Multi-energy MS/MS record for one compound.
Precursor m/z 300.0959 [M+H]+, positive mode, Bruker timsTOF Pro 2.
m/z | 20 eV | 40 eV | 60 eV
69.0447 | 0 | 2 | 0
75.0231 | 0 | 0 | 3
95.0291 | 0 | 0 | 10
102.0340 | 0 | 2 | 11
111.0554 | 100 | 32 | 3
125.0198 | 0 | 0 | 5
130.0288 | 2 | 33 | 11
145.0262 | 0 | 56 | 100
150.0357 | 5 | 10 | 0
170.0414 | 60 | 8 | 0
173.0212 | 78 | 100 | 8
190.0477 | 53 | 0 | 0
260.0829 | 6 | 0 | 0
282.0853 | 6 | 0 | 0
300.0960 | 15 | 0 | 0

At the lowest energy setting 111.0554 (C5H7N2O+) is the base peak; at the highest, 145.0262 (C7H4F3+) is.
Question: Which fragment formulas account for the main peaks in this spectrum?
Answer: 190.0477 C8H7F3NO+, 173.0212 C8H4F3O+, 170.0414 C8H6F2NO+, 145.0262 C7H4F3+, 130.0288 C8H4NO+, 111.0554 C5H7N2O+, 102.0340 C7H4N+
Question: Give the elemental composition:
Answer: C13H12F3N3O2
Question: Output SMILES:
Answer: Cc1noc(CCNC(=O)c2ccccc2C(F)(F)F)n1
